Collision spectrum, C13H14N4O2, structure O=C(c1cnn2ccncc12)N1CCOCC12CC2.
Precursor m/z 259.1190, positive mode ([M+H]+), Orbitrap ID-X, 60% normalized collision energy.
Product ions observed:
M/Z: 42.0337,55.0176,70.0648,80.0491,98.0597,119.0474,120.0552,146.0345
I: 32,26,37,20,100,72,33,89
assignment: C2H4N+,C3H3O+,C4H8N+,C5H6N+,C5H8NO+,C6H5N3+,C6H6N3+,C7H4N3O+
